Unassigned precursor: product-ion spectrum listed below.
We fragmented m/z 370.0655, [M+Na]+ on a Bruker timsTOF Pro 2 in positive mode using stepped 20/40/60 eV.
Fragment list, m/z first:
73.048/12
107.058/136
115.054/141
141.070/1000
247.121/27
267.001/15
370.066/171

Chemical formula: C16H17N3O2S2. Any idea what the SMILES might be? CCCNc1nnc(S(=O)(=O)Cc2cccc3ccccc23)s1.
